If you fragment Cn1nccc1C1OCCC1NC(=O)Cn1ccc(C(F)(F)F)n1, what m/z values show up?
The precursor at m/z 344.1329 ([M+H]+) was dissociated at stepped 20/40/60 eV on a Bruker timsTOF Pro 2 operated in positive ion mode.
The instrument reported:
above 30% of base peak: 344.134 [C14H17F3N5O2+] / 262.081 [C10H11F3N3O2+] / 149.033 [C5H4F3N2+]. 5-30%: 326.123 [C14H15F3N5O+] / 308.113 [C14H13F3N5+] / 190.099 / 172.088 / 162.104 / 160.088 / 151.087 / 150.103 / 145.077 / 133.077 / 123.056 / 121.077 / 109.077 / 101.020 / 95.061. below 5%: 123.093.
Collision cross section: 171.8
